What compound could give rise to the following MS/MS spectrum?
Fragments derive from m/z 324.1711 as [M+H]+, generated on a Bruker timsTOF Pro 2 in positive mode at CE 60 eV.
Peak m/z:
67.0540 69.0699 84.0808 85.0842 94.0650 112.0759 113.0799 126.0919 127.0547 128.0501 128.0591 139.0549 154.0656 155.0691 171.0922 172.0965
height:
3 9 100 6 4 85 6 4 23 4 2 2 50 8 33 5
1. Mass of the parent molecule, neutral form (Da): 323.1634
2. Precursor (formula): C19H22N3O2+
3. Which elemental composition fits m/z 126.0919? C7H12NO+
4. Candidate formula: C19H21N3O2
5. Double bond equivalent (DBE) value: 11
6. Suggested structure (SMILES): CC(=O)N1CCCC(C(=O)Nc2ncccc2-c2ccccc2)C1
